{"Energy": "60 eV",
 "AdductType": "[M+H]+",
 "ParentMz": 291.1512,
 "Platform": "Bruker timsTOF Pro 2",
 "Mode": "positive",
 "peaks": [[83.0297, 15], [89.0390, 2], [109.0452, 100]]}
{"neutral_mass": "290.1431", "formula": "C16H19FN2O2", "smiles": "CC(CN1CC(c2cc(CO)on2)C1)c1ccc(F)cc1"}
